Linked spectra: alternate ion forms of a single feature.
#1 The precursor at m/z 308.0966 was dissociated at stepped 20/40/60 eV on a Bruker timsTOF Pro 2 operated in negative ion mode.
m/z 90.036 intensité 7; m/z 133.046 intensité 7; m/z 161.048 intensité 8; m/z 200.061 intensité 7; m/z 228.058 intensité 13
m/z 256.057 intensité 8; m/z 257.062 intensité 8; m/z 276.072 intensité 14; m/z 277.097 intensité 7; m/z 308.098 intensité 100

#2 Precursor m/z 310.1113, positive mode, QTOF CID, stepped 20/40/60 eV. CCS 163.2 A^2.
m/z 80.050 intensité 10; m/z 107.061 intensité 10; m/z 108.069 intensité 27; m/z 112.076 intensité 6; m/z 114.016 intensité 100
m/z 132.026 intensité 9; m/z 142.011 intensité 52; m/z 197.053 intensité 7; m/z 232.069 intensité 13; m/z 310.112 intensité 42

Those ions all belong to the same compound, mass 309.1039 from 308.0966 as [M-H]-, 309.1040 from 310.1113 as [M+H]+.
Suggest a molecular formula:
C13H13F2N5O2
Fragment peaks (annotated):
from the [M+H]+ precursor, 197.053 C9H7F2N2O+, 142.011 C6H2F2NO+, 114.016 C5H2F2N+, 107.061 C6H7N2+, 80.050 C5H6N+
Proposed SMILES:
COC1CN(C(=O)c2ncc(F)cc2F)CC1c1c[nH]nn1
